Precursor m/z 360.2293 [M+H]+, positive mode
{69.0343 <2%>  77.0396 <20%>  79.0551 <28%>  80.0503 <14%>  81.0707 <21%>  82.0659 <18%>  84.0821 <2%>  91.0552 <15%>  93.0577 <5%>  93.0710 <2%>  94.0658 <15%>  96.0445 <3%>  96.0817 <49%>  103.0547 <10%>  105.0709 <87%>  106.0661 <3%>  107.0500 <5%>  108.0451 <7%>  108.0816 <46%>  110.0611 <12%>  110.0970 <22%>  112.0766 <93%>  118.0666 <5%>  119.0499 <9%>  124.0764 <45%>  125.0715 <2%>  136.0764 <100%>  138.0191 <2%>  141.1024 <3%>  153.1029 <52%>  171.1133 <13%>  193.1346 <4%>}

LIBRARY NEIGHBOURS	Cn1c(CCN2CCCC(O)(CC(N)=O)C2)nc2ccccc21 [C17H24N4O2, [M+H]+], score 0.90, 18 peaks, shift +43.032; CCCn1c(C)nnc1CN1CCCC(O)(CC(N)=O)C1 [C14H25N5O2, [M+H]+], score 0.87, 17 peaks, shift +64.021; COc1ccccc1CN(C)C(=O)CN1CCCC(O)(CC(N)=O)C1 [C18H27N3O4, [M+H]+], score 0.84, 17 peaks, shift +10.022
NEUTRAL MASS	359.2209
CANDIDATE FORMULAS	C17H30FN3O4 (0.0 ppm), C18H34NO4P (-1.5 ppm), C20H29N3O3 (+3.2 ppm), C17H33N3O3S (-6.2 ppm), C25H29NO (-8.0 ppm); 27 CHNOPSFCl formulas within 10 ppm
FORMULA	C20H29N3O3
FRAGMENTS	153.1029 C8H13N2O+; 136.0764 C8H10NO+; 112.0766 C6H10NO+; 105.0709 C8H9+; 96.0817 C6H10N+
DIAGNOSTIC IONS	77.0396 = phenyl
SMILES	O=C(N)CC1(O)CCCN(CC(=O)N(Cc2ccc(C)cc2)C2CC2)C1
INSTRUMENT	Bruker timsTOF Pro 2
COLLISION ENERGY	60 eV
CCS	191.8
